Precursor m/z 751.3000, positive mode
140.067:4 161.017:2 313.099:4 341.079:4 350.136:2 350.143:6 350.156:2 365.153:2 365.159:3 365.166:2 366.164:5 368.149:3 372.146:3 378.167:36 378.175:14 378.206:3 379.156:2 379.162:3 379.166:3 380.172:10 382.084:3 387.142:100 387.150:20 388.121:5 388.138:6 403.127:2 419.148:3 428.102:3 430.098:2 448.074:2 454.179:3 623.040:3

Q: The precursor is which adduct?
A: [2M+Na]+
Q: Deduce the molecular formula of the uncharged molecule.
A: C20H20N4O3
Q: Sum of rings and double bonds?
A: 13
Q: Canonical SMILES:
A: COc1cc(-c2noc(C3CC(=O)N(CCc4ccccc4)C3)n2)ccn1
Q: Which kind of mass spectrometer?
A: Bruker timsTOF Pro 2
Q: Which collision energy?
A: stepped 20/40 eV
